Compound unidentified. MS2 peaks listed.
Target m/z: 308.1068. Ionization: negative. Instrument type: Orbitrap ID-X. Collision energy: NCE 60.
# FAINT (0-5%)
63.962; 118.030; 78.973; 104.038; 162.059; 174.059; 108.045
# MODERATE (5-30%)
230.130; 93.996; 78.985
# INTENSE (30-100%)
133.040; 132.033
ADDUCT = [M-H]-
FORMULA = C14H19N3O3S
SMILES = CS(=O)(=O)N1CCC(CNc2nc3ccccc3o2)CC1
